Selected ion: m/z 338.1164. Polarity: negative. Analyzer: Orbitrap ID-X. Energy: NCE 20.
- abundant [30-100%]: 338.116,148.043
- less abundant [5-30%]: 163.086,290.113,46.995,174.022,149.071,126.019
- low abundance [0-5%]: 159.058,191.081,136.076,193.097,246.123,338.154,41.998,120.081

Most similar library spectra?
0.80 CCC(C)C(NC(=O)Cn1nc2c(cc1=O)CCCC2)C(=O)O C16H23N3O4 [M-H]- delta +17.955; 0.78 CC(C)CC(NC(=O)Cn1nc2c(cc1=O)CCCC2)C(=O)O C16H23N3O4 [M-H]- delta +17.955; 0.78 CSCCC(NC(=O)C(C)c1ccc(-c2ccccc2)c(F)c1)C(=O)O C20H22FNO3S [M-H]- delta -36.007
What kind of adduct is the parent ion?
[M-H]-
How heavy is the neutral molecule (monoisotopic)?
339.1253
Molecular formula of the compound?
C15H21N3O4S
Annotated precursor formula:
C15H20N3O4S-
Annotated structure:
CSCCC(NC(=O)Cn1nc2c(cc1=O)CCCC2)C(=O)O
